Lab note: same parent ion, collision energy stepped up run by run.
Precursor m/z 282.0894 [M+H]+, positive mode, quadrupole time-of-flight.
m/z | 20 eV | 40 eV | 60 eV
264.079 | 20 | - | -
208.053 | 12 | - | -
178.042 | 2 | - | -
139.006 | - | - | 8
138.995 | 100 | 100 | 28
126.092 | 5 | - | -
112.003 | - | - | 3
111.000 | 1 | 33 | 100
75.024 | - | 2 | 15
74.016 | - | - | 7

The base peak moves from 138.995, C7H4ClO+, at the lowest energy to 111.000, C6H4Cl+, at the highest.
1. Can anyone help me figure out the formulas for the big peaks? 264.079 C14H15ClNO2+, 208.053 C11H11ClNO+, 138.995 C7H4ClO+, 111.000 C6H4Cl+, 75.024 C6H3+
2. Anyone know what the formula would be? C14H16ClNO3
3. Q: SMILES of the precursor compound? CC(CN(C(=O)c1ccccc1Cl)C1CC1)C(=O)O
